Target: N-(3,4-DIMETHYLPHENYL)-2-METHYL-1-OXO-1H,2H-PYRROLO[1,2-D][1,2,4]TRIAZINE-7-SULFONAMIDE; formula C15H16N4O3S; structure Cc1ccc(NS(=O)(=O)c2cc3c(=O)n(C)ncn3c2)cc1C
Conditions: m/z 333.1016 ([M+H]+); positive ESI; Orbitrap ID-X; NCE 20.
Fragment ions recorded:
121.088:100[C8H11N+] 202.054:21 120.081:20[C8H10N+] 333.103:12 136.076:10 184.043:7[C8H10NO2S+] 150.066:4[C7H8N3O+]
